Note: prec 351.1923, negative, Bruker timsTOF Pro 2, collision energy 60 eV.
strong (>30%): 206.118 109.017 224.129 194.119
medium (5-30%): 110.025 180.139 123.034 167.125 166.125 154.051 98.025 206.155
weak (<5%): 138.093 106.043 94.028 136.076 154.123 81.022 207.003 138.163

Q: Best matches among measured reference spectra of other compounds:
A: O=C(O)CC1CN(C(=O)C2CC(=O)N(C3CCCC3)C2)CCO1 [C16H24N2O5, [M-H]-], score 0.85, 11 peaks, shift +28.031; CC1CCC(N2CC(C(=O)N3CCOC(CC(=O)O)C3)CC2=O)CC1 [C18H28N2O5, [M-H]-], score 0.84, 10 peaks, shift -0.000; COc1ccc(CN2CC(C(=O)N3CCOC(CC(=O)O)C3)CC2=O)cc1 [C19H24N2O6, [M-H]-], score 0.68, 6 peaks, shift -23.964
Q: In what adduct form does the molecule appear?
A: [M-H]-
Q: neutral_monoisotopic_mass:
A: 352.1998
Q: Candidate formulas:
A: C18H28N2O5 (-0.7 ppm), C22H28N2S (+6.4 ppm), C18H28F4O2 (-8.4 ppm); 36 CHNOPSFCl formulas within 10 ppm
Q: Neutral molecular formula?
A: C18H28N2O5
Q: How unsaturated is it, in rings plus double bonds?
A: 6
Q: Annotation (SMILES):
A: O=C(O)CC1CN(C(=O)C2CC(=O)N(C3CCCCCC3)C2)CCO1
